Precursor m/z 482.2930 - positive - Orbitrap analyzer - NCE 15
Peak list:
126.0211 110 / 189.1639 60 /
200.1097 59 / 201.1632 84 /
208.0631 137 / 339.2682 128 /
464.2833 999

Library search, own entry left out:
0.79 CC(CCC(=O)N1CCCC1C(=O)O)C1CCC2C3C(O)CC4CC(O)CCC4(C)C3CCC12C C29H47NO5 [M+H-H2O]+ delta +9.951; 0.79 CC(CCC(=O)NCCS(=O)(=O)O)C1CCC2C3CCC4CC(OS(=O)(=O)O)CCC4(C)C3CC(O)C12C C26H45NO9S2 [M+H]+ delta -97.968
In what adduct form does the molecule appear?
[M+H-H2O]+
Provide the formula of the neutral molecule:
C26H45NO6S
Fragment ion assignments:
464.2833 C26H42NO4S+; 339.2682 C24H35O+; 208.0631 C7H14NO4S+; 201.1632 C15H21+; 126.0211 C2H8NO3S+
What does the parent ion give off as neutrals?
H2O (water) to 464.2833
What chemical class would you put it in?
Lipids and lipid-like molecules > Steroids and steroid derivatives > Bile acids, alcohols and derivatives
Which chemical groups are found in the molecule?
amide, alcohol, sulfonic acid, steroid-type tetracycle
Propose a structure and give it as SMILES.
CC(CCC(=O)NCCS(=O)(=O)O)C1CCC2C3C(O)CC4CC(O)CCC4(C)C3CCC12C
Most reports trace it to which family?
Hominidae
